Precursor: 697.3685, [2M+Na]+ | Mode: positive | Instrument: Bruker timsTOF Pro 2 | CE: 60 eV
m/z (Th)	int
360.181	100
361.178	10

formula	C19H23N5O
smiles	O=C(C1CCCN(c2ncccn2)C1)N1CCCC1c1ccccn1
